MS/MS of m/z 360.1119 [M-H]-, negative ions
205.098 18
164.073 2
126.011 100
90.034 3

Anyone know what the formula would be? C18H20ClN3O3
Annotate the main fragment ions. 205.098 C11H13N2O2-, 126.011 C6H5ClN-, 90.034 C6H4N-
What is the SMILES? COCC(=O)Nc1ccc(NC(C)C(=O)Nc2ccccc2Cl)cc1
Compound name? N-(2-chlorophenyl)-2-{[4-(2-methoxyacetamido)phenyl]amino}propanamide
MS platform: Bruker timsTOF Pro 2
Which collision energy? 40 eV
Collision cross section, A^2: 206.7
